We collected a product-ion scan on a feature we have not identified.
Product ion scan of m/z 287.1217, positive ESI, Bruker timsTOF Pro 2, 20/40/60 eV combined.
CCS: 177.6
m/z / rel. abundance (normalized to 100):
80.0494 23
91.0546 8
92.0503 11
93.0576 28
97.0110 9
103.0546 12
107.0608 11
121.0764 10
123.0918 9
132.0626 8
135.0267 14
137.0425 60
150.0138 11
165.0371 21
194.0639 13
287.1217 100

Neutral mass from [M+H]+: 287.1217 - 1.0073 = 286.1144 Da.
Entry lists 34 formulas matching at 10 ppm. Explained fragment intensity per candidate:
C16H18N2OS +1.5 ppm, 92%
C13H19FN2O2S -2.5 ppm, 92%
C9H15FN8S +6.9 ppm, 74%
Tie-break: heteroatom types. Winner C16H18N2OS (+1.5 ppm, RDBE 9); runner-up C13H19FN2O2S needs more element kinds.
Main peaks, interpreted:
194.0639 C10H12NOS+, loss of C6H7N
165.0371 C9H9OS+, loss of C7H10N2
150.0138 C8H6OS+, loss of C8H13N2
137.0425 C8H9S+, loss of C8H10N2O
135.0267 C8H7S+, loss of C8H12N2O
107.0608 C6H7N2+, loss of C10H12OS
93.0576 C6H7N+, loss of C10H12NOS
92.0503 C6H6N+, loss of C10H13NOS
80.0494 C5H6N+, loss of C11H13NOS
Structural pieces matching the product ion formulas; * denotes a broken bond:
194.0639 *N(C)C(=O)C1CC1c1ccc(C)s1
165.0371 *C(=O)C1CC1c1ccc(C)s1
150.0138 *C(=O)C1CC1c1ccc(*)s1
137.0425 *C1CC1c1ccc(C)s1
Verdict: c1cc(C)sc1C1CC1C(=O)N(C)Cc1ccncc1 (formula C16H18N2OS).
